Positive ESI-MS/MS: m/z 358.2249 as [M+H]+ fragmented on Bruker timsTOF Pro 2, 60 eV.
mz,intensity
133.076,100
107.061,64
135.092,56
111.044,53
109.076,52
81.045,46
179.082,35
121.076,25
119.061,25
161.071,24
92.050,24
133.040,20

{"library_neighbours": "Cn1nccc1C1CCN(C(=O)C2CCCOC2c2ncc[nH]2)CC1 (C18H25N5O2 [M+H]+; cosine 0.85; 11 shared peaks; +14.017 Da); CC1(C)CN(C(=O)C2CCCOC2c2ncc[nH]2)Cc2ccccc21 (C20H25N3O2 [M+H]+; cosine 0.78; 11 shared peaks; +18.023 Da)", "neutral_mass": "357.2165", "formula": "C19H27N5O2", "precursor_ion": "C19H28N5O2+", "fragments": "179.082 C9H11N2O2+, 135.092 C8H11N2+, 133.076 C8H9N2+, 121.076 C7H9N2+, 111.044 C6H7O2+, 109.076 C6H9N2+, 107.061 C6H7N2+, 81.045 C4H5N2+", "groups": "amide, piperidine, imidazole, pyrazole", "smiles": "CCn1nccc1C1CCN(C(=O)C2CCCOC2c2ncc[nH]2)CC1"}
